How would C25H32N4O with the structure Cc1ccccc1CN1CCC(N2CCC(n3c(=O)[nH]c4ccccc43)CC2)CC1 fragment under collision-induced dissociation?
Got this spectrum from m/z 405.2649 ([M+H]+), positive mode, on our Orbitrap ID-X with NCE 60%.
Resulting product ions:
105.0696 100 C8H9+
188.1435 5 C13H18N+
